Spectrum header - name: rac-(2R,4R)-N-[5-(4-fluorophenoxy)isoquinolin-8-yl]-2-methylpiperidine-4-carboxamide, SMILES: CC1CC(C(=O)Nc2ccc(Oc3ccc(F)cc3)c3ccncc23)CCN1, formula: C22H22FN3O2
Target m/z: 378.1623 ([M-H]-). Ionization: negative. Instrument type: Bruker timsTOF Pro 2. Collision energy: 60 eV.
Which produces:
| m/z | I(rel) | annotation |
| :-: | :-: | :-: |
| 129.0461 | 26 | C8H5N2- |
| 157.0409 | 13 | C9H5N2O- |
| 185.0355 | 100 | C10H5N2O2- |
